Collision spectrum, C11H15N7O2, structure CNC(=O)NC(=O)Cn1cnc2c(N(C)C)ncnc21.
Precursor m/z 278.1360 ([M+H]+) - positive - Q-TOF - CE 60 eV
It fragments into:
strong (>30%): 120.0435 121.0512 133.0516 162.0780 164.0936 176.0936
medium (5-30%): 94.0406 106.0405 107.0480 119.0355 122.0591 134.0589 135.0670 147.0670 149.0725
